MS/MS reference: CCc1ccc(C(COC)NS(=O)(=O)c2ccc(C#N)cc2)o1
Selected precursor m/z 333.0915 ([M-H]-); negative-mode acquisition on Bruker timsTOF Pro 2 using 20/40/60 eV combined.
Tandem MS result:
95.0501:2[C6H7O-] 102.0350:54[C7H4N-] 117.0464:5 118.0304:40[C7H4NO-] 141.0464:2 158.0486:4 165.9972:44[C7H4NO2S-] 269.1313:12 333.0922:100[C16H17N2O4S-]
Ion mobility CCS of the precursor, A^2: 175.6
